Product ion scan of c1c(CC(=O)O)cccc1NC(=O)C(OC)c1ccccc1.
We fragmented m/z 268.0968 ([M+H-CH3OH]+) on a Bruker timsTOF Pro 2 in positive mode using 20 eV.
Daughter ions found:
(268.0965 m/z, 21);
(250.0880 m/z, 13);
(222.0917 m/z, 100);
(221.0835 m/z, 2);
(194.0978 m/z, 5);
(190.0501 m/z, 13);
(179.0846 m/z, 3);
(162.0555 m/z, 18);
(134.0595 m/z, 5)
CCS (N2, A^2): 171.6
